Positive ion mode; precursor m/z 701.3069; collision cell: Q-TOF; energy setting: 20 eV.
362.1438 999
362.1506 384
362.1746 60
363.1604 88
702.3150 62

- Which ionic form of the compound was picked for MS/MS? [2M+Na]+
- MolecularFormula: C19H21N3O3
